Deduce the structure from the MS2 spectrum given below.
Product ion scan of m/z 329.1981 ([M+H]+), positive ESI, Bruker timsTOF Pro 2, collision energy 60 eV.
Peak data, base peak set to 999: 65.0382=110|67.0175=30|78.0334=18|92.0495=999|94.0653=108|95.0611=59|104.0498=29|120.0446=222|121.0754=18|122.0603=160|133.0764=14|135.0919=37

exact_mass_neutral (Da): 328.1899. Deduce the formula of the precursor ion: C18H25N4O2+. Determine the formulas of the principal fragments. 122.0603 C7H8NO+; 120.0446 C7H6NO+; 92.0495 C6H6N+. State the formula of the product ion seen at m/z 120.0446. C7H6NO+. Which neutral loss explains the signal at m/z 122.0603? C11H17N3O. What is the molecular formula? C18H24N4O2. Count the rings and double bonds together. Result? 9. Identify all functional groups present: amide; pyridine; pyrrolidine; pyrazole. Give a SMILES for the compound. c1c(C2CN(C(=O)c3cccnc3C)CC2COCC)cnn1C.
